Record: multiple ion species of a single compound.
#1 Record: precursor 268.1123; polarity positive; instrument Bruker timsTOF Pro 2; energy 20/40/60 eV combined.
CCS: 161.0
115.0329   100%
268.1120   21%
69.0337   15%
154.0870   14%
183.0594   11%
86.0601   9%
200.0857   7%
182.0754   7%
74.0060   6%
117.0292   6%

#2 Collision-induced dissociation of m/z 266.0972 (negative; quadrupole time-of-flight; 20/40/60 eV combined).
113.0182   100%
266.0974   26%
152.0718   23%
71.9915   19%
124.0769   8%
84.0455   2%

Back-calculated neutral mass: 267.1050 from 268.1123 as [M+H]+; 267.1045 from 266.0972 as [M-H]-.
Q: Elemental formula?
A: C12H17N3O2S
Q: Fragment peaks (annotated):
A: from the [M+H]+ precursor, 183.0594 C8H11N2OS+, 154.0870 C8H12NO2+, 115.0329 C4H7N2S+, 86.0601 C4H8NO+, 69.0337 C4H5O+
Q: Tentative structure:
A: Cc1cc(NC(=O)CCCNC(=O)C2CC2)sn1
